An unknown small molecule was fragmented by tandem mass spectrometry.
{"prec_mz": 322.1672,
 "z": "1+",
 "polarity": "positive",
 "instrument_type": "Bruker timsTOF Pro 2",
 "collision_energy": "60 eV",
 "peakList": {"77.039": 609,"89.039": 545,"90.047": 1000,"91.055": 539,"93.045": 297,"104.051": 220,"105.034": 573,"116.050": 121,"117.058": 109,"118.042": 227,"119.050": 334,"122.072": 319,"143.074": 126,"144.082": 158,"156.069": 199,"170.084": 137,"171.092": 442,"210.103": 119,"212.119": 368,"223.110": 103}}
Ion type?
[M+H]+
Best-matching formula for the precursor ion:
C18H20N5O+
Which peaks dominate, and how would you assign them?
105.034 C7H5O+; 90.047 C7H6+; 77.039 C6H5+
Loss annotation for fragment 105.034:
C11H15N5
Candidate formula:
C18H19N5O
Total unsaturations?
12
Compound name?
4-[(4-methyl-1H-pyrazol-1-yl)methyl]-N-{4H,5H,6H-pyrrolo[1,2-b]pyrazol-2-yl}benzamide
In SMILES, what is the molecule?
Cc1cnn(Cc2ccc(C(=O)Nc3cc4n(n3)CCC4)cc2)c1
